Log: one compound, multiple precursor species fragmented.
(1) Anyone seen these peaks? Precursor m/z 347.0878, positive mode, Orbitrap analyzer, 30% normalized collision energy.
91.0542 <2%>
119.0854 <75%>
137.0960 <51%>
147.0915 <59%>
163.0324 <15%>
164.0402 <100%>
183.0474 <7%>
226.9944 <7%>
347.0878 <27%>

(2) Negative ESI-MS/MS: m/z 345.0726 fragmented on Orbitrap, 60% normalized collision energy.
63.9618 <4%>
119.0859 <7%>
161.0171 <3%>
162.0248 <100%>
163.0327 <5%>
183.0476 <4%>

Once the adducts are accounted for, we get 346.0805 from 347.0878 as [M+H]+; 346.0799 from 345.0726 as [M-H]-.
formula	C17H18N2O2S2
fragments	from the [M-H]- precursor, 183.0476 C9H11O2S-; 163.0327 C8H7N2S-; 162.0248 C8H6N2S-; 119.0859 C9H11-; 63.9618 O2S-
smiles	Cc1cc(C)c(S(=O)(=O)Nc2nc3c(C)cccc3s2)c(C)c1
